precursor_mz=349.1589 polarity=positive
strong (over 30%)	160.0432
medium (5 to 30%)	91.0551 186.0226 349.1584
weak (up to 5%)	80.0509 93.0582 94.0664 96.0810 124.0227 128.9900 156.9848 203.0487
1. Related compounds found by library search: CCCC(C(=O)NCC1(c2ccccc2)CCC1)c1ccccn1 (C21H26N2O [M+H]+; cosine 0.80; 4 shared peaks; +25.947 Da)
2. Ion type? [M+H-CH3OH]+
3. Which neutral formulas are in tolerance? C17H33O5PS (-2.1 ppm), C19H28N2O4S (+2.3 ppm), C17H30F2N2OS2 (+2.8 ppm), C12H22F6N6O (+5.0 ppm), C15H24N8O2S (+9.3 ppm); 78 CHNOPSFCl formulas within 10 ppm
4. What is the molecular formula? C19H28N2O4S
5. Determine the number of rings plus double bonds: 7
6. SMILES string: O=C(NC(CC)CCc1ccccc1)N1CC2C(OC)CS(=O)(=O)C2C1
7. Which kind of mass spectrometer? Bruker timsTOF Pro 2
8. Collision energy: 20/40/60 eV combined
9. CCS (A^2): 176.1
